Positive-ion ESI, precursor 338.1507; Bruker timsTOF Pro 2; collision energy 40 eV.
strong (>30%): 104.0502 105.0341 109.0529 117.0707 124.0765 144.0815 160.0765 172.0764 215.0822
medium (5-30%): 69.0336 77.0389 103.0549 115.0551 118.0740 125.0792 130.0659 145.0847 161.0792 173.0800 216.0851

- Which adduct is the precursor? [M+H]+
- Formulas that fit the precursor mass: C12H24F4NO3P (+1.3 ppm), C19H19N3O3 (+2.3 ppm), C17H21F2N3S (+3.0 ppm), C18H24ClNO3 (-3.1 ppm), C11H23F4N3O2S (-3.8 ppm); 49 CHNOPSFCl formulas within 10 ppm
- Proposed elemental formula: C19H19N3O3
- What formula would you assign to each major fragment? 215.0822 C12H11N2O2+; 160.0765 C10H10NO+; 104.0502 C7H6N+
- Loss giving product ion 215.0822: C7H9NO
- Functional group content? methoxy, urea, benzene ring
- Which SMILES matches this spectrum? COc1ccccc1NC(=O)NCCc1coc(-c2ccccc2)n1
